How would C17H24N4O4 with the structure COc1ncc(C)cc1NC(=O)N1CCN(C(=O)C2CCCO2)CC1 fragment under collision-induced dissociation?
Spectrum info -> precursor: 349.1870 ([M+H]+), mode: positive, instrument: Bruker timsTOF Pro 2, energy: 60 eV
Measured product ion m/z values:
Intense (30-100%): m/z 150.043 [C7H6N2O2+]
Moderate (5-30%): m/z 71.050 [C4H7O+], 79.042 [C5H5N+], 87.093 [C4H11N2+], 94.053 [C5H6N2+], 105.045 [C6H5N2+], 106.053 [C6H6N2+], 133.040 [C7H5N2O+], 165.066 [C8H9N2O2+]
Faint (0-5%): m/z 113.072 [C5H9N2O+], 122.048 [C6H6N2O+]
CCS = 180.2
